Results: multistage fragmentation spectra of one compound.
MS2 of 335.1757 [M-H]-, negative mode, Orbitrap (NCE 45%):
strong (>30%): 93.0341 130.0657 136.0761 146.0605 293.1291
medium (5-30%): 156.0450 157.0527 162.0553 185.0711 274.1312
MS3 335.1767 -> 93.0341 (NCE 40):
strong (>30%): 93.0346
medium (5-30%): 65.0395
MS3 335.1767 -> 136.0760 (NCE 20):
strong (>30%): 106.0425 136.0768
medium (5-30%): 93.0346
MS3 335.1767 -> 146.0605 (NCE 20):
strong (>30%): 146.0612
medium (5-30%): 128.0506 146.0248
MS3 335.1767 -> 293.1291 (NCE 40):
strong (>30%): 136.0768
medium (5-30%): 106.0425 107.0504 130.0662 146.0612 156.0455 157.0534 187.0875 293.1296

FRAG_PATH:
C21H23N2O2- -(C15H18N2O)-> C6H5O-
C21H23N2O2- -(C13H13NO)-> C8H10NO-
C21H23N2O2- -(C12H15NO)-> C9H8NO-
C21H23N2O2- -(C3H6)-> C18H17N2O2-
Formula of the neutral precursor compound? C21H24N2O2
2D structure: c1cc(CN(C)C(=O)Cc2c[nH]c3ccccc23)cc(OC(C)C)c1
